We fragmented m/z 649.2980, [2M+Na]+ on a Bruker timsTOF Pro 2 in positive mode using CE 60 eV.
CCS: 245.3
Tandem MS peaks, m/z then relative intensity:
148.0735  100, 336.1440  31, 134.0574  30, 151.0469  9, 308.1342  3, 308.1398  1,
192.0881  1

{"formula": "C16H19N5O2", "groups": "amide, benzene ring", "smiles": "NC(=O)C1(NC(=O)Cn2cc(-c3ccccc3)nn2)CCCC1", "name": "1-[2-(4-phenyl-1H-1,2,3-triazol-1-yl)acetamido]cyclopentane-1-carboxamide"}
